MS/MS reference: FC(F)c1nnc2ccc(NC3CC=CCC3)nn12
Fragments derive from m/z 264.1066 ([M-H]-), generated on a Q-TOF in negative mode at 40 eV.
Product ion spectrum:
(190.0537, 100); (210.0598, 64); (169.0333, 47); (149.0267, 40); (164.0375, 37); (142.0412, 25); (184.0441, 24); (115.0297, 16)
